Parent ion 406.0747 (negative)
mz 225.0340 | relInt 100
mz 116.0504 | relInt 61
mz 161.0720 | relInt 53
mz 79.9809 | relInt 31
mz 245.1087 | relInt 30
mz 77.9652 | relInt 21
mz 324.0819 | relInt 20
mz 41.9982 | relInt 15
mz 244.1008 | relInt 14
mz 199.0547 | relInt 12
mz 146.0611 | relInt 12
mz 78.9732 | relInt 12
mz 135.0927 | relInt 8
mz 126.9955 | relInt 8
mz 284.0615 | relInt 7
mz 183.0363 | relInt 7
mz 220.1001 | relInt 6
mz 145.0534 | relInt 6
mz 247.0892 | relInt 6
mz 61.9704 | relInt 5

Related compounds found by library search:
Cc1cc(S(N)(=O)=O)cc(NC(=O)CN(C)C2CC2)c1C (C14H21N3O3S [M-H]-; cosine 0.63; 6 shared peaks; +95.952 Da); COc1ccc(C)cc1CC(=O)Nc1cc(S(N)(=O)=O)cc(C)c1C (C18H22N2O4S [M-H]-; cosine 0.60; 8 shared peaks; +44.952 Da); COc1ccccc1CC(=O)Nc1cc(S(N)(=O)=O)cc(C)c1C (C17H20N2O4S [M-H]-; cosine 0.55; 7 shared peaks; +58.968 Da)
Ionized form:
[M+Cl]-
Formula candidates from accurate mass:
C17H17N5O3S (+0.2 ppm), C14H21ClF3N3OS (+1.9 ppm), C20H13F4N3 (+2.0 ppm), C17H15ClFN7 (-2.3 ppm), C11H18N9O2PS (+3.0 ppm); 58 CHNOPSFCl formulas within 5 ppm
Molecular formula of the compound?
C17H17N5O3S
Give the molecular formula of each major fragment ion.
225.0340 C9H9N2O3S-, 116.0504 C8H6N-, 79.9809 H2NO2S-
Telltale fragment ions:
41.9982 = cyanate
Candidate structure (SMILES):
Cc1cc(S(N)(=O)=O)cc(NC(=O)c2cccc(-n3ccnn3)c2)c1C
Instrument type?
Orbitrap ID-X
Which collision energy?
NCE 60
